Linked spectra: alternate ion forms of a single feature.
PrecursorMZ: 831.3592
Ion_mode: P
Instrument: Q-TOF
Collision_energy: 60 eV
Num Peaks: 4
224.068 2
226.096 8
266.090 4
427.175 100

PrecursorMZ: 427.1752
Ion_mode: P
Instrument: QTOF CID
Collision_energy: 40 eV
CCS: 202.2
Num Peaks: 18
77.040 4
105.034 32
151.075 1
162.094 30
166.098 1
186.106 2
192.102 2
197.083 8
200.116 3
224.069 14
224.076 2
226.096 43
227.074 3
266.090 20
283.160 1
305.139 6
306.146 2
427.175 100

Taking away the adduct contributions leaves 404.1850 from 831.3592 as [2M+Na]+, 404.1860 from 427.1752 as [M+Na]+.
Question: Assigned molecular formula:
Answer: C23H24N4O3
Question: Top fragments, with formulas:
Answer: from the [2M+Na]+ precursor, 427.175 C23H24N4NaO3+; 266.090 C13H13N3NaO2+; 226.096 C11H13N3NaO+
Question: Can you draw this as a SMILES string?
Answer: CC(CNC(=O)c1ccccc1)c1noc(C2CCN(Cc3ccccc3)C2=O)n1
Question: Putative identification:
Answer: N-{2-[5-(1-benzyl-2-oxopyrrolidin-3-yl)-1,2,4-oxadiazol-3-yl]propyl}benzamide
